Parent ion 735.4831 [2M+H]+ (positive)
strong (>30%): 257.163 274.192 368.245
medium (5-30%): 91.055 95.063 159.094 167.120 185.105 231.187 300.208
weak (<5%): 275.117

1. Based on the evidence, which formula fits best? C21H29N5O
2. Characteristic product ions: 91.055 = benzyl/tropylium
3. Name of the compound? 8-benzyl-N-[1-(1H-pyrazol-4-yl)ethyl]-2,8-diazaspiro[4.5]decane-2-carboxamide
4. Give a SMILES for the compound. CC(NC(=O)N1CCC2(CCN(Cc3ccccc3)CC2)C1)c1cn[nH]c1
5. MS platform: Bruker timsTOF Pro 2
6. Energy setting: 60 eV
7. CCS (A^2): 272.4
